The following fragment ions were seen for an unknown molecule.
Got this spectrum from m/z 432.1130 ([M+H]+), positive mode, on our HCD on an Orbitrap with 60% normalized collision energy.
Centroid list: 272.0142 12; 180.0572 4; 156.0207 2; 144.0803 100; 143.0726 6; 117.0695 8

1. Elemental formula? C21H22ClN3O3S
2. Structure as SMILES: O=C(NCCc1c[nH]c2ccccc12)c1ccc(Cl)c(N2CCCCS2(=O)=O)c1
